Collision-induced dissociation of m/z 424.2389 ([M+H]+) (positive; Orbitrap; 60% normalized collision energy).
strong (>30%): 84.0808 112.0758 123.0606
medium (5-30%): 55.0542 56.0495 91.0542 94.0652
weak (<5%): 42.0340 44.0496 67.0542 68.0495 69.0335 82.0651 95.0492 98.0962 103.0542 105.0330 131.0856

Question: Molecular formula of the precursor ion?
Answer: C25H31FN3O2+
Question: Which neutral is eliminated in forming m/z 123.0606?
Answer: C17H23N3O2
Question: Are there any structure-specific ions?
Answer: 91.0542 = benzyl/tropylium; 84.0808 = tetrahydropyridinium (piperidine type)
Question: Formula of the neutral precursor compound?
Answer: C25H30FN3O2
Question: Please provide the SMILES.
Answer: Cc1ccc(CNC(=O)C2CCN(C(=O)NC3CC(c4ccccc4)C3)CC2)cc1F
